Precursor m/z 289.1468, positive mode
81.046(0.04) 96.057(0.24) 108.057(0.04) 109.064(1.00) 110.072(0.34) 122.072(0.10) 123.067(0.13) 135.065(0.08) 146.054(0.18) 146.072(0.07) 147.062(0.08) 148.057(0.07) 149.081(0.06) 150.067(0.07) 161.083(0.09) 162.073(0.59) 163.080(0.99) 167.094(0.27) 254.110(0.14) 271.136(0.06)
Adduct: [M+H]+
Formula: C15H17FN4O
Fragments: 254.110 C15H13FN3+; 167.094 C7H11N4O+; 163.080 C10H10FN+; 162.073 C10H9FN+; 150.067 C7H8N3O+; 148.057 C9H7FN+; 147.062 C10H8F+; 146.054 C10H7F+
Groups: alcohol; tertiary amine; benzene ring; pyrrolidine; pyrimidine; aryl fluoride
Smiles: Nc1ccnc(CN2CC(O)CC2c2ccc(F)cc2)n1
Instrument: Bruker timsTOF Pro 2
Collision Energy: 40 eV
Ccs: 165.7
